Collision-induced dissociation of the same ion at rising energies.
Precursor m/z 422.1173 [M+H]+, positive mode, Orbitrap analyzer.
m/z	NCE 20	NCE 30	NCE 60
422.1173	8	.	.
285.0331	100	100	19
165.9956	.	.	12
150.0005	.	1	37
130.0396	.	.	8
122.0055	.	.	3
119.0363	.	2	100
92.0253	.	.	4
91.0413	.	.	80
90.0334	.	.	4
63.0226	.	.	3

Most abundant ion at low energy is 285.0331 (C14H9N2O3S+); at high energy it is 119.0363 (C7H5NO+).
{"fragments": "285.0331 C14H9N2O3S+; 165.9956 C7H4NO2S+; 150.0005 C7H4NOS+; 119.0363 C7H5NO+; 91.0413 C6H5N+", "formula": "C22H19N3O4S", "smiles": "CCOc1ccccc1NC(=O)c1cccc(NS(=O)(=O)c2ccc(C#N)cc2)c1"}
